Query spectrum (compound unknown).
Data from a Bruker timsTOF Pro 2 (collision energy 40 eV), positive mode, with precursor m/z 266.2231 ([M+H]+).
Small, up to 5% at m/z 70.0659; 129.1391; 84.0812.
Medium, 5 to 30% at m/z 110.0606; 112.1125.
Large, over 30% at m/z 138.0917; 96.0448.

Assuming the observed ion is [M+H]+, M is 266.2231 - 1.0073 = 265.2158 Da.
Candidate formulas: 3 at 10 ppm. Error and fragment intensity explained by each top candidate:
C15H27N3O +1.5 ppm, 100%
C12H28FN3O2 -2.8 ppm, 1%
C8H24FN9 +7.4 ppm, 10%
Highest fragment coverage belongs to C15H27N3O, which deviates by +1.5 ppm and has RDBE 4.
Fragment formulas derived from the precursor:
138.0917 C8H12NO+, loss of C7H16N2
112.1125 C7H14N+, loss of C8H14N2O
110.0606 C6H8NO+, loss of C9H20N2
96.0448 C5H6NO+, loss of C10H22N2
70.0659 C4H8N+, loss of C11H20N2O
The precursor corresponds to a C15H27N3O species with structure CCCc1nc(C)c(CN2CCCCC2CCN)o1.
